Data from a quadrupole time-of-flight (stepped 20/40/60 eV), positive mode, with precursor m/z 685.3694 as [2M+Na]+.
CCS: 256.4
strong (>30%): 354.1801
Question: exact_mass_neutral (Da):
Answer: 331.1896
Question: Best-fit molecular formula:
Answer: C18H25N3O3
